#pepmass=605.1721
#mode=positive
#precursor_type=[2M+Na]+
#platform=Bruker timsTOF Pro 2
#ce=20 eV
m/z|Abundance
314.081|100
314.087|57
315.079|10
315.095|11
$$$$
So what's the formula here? C15H17NO3S.
